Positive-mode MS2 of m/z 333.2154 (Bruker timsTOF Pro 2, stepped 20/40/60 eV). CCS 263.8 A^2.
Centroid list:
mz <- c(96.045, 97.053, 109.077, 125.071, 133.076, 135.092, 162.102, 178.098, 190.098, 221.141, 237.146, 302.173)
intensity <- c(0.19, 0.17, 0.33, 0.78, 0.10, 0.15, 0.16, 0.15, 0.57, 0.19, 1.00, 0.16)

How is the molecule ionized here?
[M+H]+
Assigned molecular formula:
C15H24N8O
Propose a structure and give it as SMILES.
c1nn(C)c(C)c1C1C(NCc2nnnn2CCC)CC(=O)N1C
